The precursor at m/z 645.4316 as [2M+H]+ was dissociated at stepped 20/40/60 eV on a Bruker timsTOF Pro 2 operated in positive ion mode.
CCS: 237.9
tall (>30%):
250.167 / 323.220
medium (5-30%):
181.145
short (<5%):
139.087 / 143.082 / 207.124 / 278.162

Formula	C15H26N6O2
Smiles	c1(C(C)C)nnc2n1CCN(C(=O)NC(C)C(=O)N(C)C)C2C
